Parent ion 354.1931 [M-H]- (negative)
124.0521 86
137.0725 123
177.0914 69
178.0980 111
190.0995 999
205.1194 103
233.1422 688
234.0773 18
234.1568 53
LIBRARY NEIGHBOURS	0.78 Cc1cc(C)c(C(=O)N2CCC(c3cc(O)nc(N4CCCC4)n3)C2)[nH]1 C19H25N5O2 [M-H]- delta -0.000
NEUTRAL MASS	355.2008
FORMULA	C19H25N5O2
SMILES	C(=O)(c1cc[nH]c1CC)N1CCC(c2cc(O)nc(N3CCCC3)n2)C1
NAME	6-[1-(2-ethyl-1H-pyrrole-3-carbonyl)pyrrolidin-3-yl]-2-(pyrrolidin-1-yl)pyrimidin-4-ol
INSTRUMENT	Bruker timsTOF Pro 2
COLLISION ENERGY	60 eV
CCS	198.1
